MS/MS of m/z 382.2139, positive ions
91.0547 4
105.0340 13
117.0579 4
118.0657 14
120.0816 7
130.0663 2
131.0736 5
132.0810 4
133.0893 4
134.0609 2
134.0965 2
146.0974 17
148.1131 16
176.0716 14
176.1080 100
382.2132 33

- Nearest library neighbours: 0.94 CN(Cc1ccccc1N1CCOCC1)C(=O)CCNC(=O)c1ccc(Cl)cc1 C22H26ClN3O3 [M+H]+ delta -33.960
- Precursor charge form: [M+H]+
- Formula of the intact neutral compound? C22H27N3O3
- Predicted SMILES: CN(Cc1ccccc1N1CCOCC1)C(=O)CCNC(=O)c1ccccc1
- Name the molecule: N-methyl-N-{[2-(morpholin-4-yl)phenyl]methyl}-3-(phenylformamido)propanamide
- Instrument: Bruker timsTOF Pro 2
- Which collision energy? 20/40/60 eV combined
- CCS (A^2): 183.7
